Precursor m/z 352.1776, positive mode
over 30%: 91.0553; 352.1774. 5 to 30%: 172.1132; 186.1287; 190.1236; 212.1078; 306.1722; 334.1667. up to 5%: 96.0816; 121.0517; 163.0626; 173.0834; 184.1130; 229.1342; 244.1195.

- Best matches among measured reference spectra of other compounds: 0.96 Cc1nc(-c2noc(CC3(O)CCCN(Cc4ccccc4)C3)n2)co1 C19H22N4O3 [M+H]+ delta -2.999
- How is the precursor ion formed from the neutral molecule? [M+H]+
- Neutral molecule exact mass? 351.1695
- Based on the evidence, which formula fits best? C19H21N5O2
- Give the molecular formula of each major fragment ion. 334.1667 C19H20N5O+; 306.1722 C18H20N5+; 190.1236 C12H16NO+; 186.1287 C13H16N+; 172.1132 C12H14N+; 163.0626 C7H7N4O+; 91.0553 C7H7+
- Which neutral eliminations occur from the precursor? H2O (water) to 334.1667
- Diagnostic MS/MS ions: 91.0553 = benzyl/tropylium
- Molecular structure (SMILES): OC1(Cc2nc(-c3ncccn3)no2)CCCN(Cc2ccccc2)C1
- Record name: 1-benzyl-3-{[3-(pyrimidin-2-yl)-1,2,4-oxadiazol-5-yl]methyl}piperidin-3-ol
- Which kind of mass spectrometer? Bruker timsTOF Pro 2
- Energy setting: stepped 20/40/60 eV
- Collision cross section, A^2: 182.9
